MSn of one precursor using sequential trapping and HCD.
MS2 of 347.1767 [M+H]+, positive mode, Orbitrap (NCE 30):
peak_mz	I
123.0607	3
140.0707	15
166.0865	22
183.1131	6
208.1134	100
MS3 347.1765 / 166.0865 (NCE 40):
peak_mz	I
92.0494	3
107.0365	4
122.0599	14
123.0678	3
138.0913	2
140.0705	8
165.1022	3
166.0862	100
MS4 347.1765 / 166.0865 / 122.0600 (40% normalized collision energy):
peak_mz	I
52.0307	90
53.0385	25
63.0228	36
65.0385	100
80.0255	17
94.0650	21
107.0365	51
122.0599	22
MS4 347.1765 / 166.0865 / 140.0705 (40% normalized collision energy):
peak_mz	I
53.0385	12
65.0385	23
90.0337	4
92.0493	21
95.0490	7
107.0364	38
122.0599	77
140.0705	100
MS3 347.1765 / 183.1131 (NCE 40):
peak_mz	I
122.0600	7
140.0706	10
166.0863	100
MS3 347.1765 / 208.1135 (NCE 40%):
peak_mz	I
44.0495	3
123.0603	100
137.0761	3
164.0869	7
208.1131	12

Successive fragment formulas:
C19H24FN2O3+, minus C10H12FNO gives C9H12NO2+, minus C2H4O gives C7H8NO+
C19H24FN2O3+, minus C10H12FNO gives C9H12NO2+, minus C2H2 gives C7H10NO2+
C19H24FN2O3+, minus C10H9FO gives C9H15N2O2+
C19H24FN2O3+, minus C7H9NO2 gives C12H15FNO+
formula: C19H23FN2O3
smiles: COc1cc(C)n(CCNC(=O)CCc2ccc(F)c(C)c2)c(=O)c1
